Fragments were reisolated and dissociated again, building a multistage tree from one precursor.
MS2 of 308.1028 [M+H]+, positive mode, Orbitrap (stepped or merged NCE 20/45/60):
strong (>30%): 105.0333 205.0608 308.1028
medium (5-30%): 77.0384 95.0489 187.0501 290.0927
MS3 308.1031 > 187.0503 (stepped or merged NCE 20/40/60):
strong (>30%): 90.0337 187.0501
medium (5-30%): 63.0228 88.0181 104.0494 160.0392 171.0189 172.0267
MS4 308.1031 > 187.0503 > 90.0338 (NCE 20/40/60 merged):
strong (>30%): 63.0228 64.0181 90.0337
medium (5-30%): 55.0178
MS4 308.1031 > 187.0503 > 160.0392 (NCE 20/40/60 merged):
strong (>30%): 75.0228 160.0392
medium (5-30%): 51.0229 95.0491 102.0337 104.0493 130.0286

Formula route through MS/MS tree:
C17H14N3O3+ -(C7H7NO)-> C10H7N2O2+ -(C4H3NO2)-> C6H4N+
C17H14N3O3+ -(C7H7NO)-> C10H7N2O2+ -(CHN)-> C9H6NO2+
Formula: C17H13N3O3
Smiles: Cc1nc(NC(=O)c2ccccc2)nc2cc3c(cc12)OCO3
